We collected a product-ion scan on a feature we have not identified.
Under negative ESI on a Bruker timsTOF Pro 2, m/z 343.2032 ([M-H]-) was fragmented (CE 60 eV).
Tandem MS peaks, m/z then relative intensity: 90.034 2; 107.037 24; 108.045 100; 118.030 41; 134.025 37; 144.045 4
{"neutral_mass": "344.2100", "fragments": "134.025 C7H4NO2-, 118.030 C7H4NO-, 108.045 C6H6NO-", "formula": "C20H28N2O3", "smiles": "CC(C)(C)C1CCCCC1NC(=O)CC1Oc2ccccc2NC1=O"}
